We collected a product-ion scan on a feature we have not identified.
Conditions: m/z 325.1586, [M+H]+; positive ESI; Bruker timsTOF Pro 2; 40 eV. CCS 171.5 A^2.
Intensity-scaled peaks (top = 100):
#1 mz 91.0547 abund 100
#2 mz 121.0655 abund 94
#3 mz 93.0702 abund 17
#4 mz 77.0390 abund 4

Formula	C16H24N2O3S
Smiles	COc1ccccc1CN1CCC(S(=O)(=O)N2CCCC2)C1
